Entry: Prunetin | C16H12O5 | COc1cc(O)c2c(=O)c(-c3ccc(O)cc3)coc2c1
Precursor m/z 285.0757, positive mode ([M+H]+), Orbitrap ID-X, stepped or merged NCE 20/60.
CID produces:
91.054 8
163.039 3 C9H7O3+
167.034 11
214.063 3
224.047 3 C14H8O3+
229.086 6
242.057 12 C14H10O4+
285.076 100 C16H13O5+
